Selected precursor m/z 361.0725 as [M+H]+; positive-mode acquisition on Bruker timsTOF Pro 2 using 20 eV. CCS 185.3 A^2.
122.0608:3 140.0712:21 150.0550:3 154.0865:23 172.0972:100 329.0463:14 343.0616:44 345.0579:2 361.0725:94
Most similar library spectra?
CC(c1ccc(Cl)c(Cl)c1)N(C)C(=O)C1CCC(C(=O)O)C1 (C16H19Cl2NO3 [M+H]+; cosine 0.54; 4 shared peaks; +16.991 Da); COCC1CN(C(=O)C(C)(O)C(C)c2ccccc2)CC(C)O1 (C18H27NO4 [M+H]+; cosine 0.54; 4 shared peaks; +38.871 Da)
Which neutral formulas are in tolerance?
C7H17F4N4O4PS (+2.2 ppm), C15H18Cl2N2O4 (+2.4 ppm), C15H5FN10O (+5.7 ppm), C16H16ClF3N2S (-6.3 ppm), C16H13ClN4O4 (+7.5 ppm); 145 CHNOPSFCl formulas within 10 ppm
Proposed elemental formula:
C15H18Cl2N2O4
SMILES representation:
COC(=O)C1CC(O)CN(CC(=O)Nc2cc(Cl)ccc2Cl)C1
